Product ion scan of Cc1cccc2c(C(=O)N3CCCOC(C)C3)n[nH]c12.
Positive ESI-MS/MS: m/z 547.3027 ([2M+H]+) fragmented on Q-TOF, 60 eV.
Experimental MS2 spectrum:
[m/z 116.1088 intensiteit 63, m/z 159.0557 intensiteit 1000, m/z 173.1090 intensiteit 116]
CCS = 223.3
